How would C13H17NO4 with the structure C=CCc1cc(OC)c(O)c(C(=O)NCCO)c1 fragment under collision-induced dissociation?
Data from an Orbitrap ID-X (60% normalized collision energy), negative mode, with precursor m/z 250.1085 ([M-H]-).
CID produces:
strong (>30%): 218.0812 [C12H12NO3-] 149.0599 [C9H9O2-] 177.0421 [C9H7NO3-]
medium (5-30%): 148.0521 [C9H8O2-] 108.0210 131.0494 [C9H7O-] 41.9980 [CNO-] 122.0365 [C7H6O2-] 175.0755 [C11H11O2-] 147.0443 [C9H7O2-]
weak (<5%): 175.0391 [C10H7O3-] 136.0158
